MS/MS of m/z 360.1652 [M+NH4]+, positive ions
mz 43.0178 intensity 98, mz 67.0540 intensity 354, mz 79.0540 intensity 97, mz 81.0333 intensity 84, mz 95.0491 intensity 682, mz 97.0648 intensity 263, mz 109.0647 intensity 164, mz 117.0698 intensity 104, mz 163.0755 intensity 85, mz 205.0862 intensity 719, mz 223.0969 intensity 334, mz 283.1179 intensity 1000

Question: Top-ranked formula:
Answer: C16H22O8
Question: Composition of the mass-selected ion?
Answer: C16H26NO8+
Question: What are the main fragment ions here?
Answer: 283.1179 C14H19O6+; 223.0969 C12H15O4+; 205.0862 C12H13O3+; 109.0647 C7H9O+; 97.0648 C6H9O+; 95.0491 C6H7O+; 67.0540 C5H7+; 43.0178 C2H3O+
Question: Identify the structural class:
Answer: Organic acids and derivatives > Carboxylic acids and derivatives > Tricarboxylic acids and derivatives
Question: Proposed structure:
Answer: CC(=O)OC(C)C(C=CC(O)C(O)C1CC=CC(=O)O1)OC(C)=O
Question: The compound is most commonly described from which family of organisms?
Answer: Lamiaceae
Question: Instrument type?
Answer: Orbitrap ID-X
Question: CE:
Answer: merged NCE 15/20/60
